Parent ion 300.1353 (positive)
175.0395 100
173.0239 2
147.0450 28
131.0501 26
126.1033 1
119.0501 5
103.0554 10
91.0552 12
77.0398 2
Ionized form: [M+H]+
Exact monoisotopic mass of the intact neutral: 299.1270
Which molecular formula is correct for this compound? C16H17N3O3
Identify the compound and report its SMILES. CN(CCn1cccn1)Cc1c(C(=O)O)oc2ccccc12
Which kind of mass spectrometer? Bruker timsTOF Pro 2
Collision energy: 40 eV
CCS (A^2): 163.6
